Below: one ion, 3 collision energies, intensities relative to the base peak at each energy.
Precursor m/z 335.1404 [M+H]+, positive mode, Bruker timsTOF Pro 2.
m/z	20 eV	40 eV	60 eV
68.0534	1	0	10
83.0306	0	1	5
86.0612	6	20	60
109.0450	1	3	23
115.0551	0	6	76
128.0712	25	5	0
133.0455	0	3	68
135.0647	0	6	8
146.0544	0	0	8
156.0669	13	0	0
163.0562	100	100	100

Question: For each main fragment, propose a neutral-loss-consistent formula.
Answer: 163.0562 C10H8FO+; 133.0455 C9H6F+; 128.0712 C6H10NO2+; 109.0450 C7H6F+; 86.0612 C4H8NO+
Question: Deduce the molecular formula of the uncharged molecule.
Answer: C17H19FN2O4
Question: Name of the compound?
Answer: (2R,4R)-1-acetyl-N-[(5-fluoro-3-methyl-1-benzofuran-2-yl)methyl]-4-hydroxypyrrolidine-2-carboxamide
Question: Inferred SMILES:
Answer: CC(=O)N1CC(O)CC1C(=O)NCc1oc2ccc(F)cc2c1C
